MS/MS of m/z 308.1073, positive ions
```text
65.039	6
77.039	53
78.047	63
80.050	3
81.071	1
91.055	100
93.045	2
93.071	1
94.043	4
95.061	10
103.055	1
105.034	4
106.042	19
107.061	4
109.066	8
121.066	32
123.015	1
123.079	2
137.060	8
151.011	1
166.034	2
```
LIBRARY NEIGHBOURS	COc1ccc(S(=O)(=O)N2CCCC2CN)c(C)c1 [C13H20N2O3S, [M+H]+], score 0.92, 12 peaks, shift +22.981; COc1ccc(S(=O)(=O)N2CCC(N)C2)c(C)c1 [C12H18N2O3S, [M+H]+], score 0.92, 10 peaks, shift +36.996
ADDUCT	[M+H]+
FORMULA	C14H17N3O3S
PRECURSOR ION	C14H18N3O3S+
SMILES	c1cc(C)nc(CNS(=O)(=O)c2ccc(OC)cc2C)n1
INSTRUMENT	Bruker timsTOF Pro 2
COLLISION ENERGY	60 eV
CCS	170.7
